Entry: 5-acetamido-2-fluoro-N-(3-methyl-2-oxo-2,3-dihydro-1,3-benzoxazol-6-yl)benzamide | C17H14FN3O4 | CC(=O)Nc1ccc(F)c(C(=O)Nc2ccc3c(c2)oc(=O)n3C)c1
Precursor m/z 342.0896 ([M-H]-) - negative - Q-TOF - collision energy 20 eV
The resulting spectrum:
152.052 ; intensité 100 "C8H7FNO-"
342.090 ; intensité 84 "C17H13FN3O4-"
189.030 ; intensité 20 "C9H5N2O3-"
161.036 ; intensité 8 "C8H5N2O2-"
132.045 ; intensité 7 "C8H6NO-"
322.083 ; intensité 6 "C17H12N3O4-"
300.079 ; intensité 4 "C15H11FN3O3-"
110.041 ; intensité 3 "C6H5FN-"
Collision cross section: 185.6
